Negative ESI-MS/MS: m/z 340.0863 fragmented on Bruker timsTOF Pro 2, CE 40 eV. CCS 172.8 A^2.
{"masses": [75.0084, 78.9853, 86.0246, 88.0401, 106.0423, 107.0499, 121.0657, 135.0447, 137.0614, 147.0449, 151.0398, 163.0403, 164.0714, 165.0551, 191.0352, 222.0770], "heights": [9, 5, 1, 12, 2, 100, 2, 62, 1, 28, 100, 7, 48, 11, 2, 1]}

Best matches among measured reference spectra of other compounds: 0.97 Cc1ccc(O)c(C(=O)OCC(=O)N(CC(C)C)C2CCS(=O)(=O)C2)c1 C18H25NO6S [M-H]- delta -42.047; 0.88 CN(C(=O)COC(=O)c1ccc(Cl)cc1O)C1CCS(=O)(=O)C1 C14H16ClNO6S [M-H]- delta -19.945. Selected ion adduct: [M-H]-. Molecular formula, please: C15H19NO6S. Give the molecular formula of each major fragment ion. 151.0398 C8H7O3-; 135.0447 C8H7O2-; 107.0499 C7H7O-. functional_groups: ester, amide, sulfone, phenol, benzene ring. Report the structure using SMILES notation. O=C(OCC(=O)N(C)C1CCS(=O)(=O)C1)c1cccc(C)c1O.
